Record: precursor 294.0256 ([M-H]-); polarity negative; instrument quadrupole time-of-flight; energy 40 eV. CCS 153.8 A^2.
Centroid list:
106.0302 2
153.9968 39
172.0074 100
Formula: C10H11F2NO5S
Fragments: 172.0074 C6H6NO3S-, 153.9968 C6H4NO2S-
Groups: carboxylic acid, sulfonamide, benzene ring
Smiles: O=C(O)CCNS(=O)(=O)c1ccccc1OC(F)F
Name: 3-[2-(difluoromethoxy)benzenesulfonamido]propanoic acid
